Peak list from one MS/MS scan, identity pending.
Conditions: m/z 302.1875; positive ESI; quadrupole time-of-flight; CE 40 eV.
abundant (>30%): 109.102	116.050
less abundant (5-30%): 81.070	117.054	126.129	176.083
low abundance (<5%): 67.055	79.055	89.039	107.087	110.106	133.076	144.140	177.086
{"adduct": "[M+H]+", "neutral_mass": "301.1790", "precursor_ion": "C17H24N3O2+", "fragments": "176.083 C9H10N3O+; 126.129 C8H16N+; 116.050 C8H6N+; 109.102 C8H13+; 89.039 C7H5+; 81.070 C6H9+; 67.055 C5H7+", "formula": "C17H23N3O2", "rdbe": "8", "groups": "alcohol, nitrile, urea, benzene ring", "smiles": "CC1(CNC(=O)NCc2cccc(C#N)c2)CCCCC1O"}
